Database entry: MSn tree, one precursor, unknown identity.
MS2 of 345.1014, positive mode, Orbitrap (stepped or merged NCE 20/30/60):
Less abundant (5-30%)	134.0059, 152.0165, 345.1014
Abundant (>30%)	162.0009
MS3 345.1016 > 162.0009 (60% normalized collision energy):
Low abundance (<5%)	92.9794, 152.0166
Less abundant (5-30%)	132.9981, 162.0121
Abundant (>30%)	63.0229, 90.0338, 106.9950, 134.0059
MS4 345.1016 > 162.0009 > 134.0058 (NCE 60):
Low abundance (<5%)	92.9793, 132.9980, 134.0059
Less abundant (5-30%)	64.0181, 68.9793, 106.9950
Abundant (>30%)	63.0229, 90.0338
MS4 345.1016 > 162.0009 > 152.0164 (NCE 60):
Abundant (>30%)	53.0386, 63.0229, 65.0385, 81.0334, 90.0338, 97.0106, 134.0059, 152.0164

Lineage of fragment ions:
C16H17N4O3S+ -(C8H13N3O2)-> C8H4NOS+ -(CO)-> C7H4NS+
ADDUCT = [M+H]+
FORMULA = C16H16N4O3S
SMILES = CN1C(=O)NC2(CCN(C(=O)c3ccc4ncsc4c3)CC2)C1=O
